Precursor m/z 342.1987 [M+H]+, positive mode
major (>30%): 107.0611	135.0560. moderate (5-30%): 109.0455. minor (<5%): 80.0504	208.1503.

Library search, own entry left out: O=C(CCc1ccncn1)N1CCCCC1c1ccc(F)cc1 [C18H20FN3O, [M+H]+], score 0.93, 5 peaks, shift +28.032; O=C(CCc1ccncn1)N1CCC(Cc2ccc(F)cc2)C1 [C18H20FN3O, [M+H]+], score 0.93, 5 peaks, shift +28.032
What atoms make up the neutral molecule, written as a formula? C20H24FN3O
What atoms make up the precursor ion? C20H25FN3O+
Peak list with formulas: 135.0560 C7H7N2O+, 109.0455 C7H6F+
Which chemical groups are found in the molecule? amide; benzene ring; pyrimidine; aryl fluoride
Output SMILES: O=C(CCc1ccncn1)N(Cc1ccccc1F)C1CCCCC1
Instrument: Bruker timsTOF Pro 2
Which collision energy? 40 eV
Collision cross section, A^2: 183.1
